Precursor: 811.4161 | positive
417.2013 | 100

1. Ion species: [2M+Na]+
2. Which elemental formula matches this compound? C21H26N6O2
3. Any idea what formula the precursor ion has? C42H52N12NaO4+
4. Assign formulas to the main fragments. 417.2013 C21H26N6NaO2+
5. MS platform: Bruker timsTOF Pro 2
6. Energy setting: 40 eV
7. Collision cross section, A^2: 274.4
